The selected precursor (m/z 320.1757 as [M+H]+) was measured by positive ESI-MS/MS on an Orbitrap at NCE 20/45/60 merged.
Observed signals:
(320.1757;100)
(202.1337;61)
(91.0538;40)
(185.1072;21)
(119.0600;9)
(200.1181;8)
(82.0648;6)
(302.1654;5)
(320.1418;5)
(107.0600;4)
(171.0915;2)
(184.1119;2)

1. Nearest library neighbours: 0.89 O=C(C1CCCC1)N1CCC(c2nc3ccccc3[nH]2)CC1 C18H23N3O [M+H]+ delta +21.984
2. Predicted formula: C20H21N3O
3. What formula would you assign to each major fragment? 202.1337 C12H16N3+, 200.1181 C12H14N3+, 185.1072 C12H13N2+, 119.0600 C7H7N2+, 91.0538 C7H7+
4. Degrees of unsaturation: 12
5. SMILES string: O=C(Cc1ccccc1)N1CCC(c2nc3ccccc3[nH]2)CC1
